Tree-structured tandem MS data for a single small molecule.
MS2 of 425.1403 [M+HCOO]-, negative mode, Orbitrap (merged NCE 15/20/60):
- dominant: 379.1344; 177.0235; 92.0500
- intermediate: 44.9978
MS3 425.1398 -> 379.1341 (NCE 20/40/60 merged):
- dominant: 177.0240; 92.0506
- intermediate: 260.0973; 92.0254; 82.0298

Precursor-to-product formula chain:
C20H21N6O3S- -(CH2O2)-> C19H19N6OS-
1. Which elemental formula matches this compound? C19H20N6OS
2. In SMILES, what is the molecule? O=C(CN1CCN(c2ccnc(-c3nccs3)n2)CC1)Nc1ccccc1
